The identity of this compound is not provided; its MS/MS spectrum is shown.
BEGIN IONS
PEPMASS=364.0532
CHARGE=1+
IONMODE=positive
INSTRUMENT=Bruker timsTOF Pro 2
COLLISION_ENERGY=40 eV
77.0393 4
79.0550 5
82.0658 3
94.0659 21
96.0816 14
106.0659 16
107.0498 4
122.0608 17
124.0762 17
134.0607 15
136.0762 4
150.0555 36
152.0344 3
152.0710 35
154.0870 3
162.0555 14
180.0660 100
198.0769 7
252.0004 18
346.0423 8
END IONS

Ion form [M+H]+; neutral M computed as 364.0532 - 1.0073 = 363.0459.
Taking C16H14ClN3O3S from the 139 candidates at 10 ppm (+4.1 ppm error, RDBE 11).
Assigned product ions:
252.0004 C10H7ClN3OS+, loss of C6H8O2
180.0660 C9H10NO3+, loss of C7H5ClN2S
152.0710 C8H10NO2+, loss of C8H5ClN2OS
150.0555 C8H8NO2+, loss of C8H7ClN2OS
134.0607 C8H8NO+, loss of C8H7ClN2O2S
124.0762 C7H10NO+, loss of C9H5ClN2O2S
122.0608 C7H8NO+, loss of C9H7ClN2O2S
106.0659 C7H8N+, loss of C9H7ClN2O3S
94.0659 C6H8N+, loss of C10H7ClN2O3S
Likely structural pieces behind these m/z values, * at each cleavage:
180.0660 *C(=O)c1coc(C2CCOCC2)n1
152.0710 *c1coc(C2CCOCC2)n1
150.0555 *c1coc(C2CCOCC2)n1
Candidate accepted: O=C(Nc1nc2ccc(Cl)cc2s1)c1coc(C2CCOCC2)n1, C16H14ClN3O3S.
